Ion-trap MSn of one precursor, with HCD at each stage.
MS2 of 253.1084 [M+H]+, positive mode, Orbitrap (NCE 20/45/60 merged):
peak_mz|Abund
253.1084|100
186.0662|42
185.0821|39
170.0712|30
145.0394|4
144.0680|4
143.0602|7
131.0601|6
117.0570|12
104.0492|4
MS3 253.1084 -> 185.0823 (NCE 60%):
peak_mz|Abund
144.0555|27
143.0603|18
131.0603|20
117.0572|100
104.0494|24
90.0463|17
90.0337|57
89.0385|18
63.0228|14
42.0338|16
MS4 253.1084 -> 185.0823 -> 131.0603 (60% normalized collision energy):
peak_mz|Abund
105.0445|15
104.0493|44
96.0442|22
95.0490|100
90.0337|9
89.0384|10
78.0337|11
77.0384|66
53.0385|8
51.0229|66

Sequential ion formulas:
C14H13N4O+ -(C4H4O)-> C10H9N4+ -(C2H2N2)-> C8H7N2+
Formula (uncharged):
C14H12N4O
Proposed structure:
c1cc(-c2noc(C3CC3)n2)cc(-n2ccnc2)c1
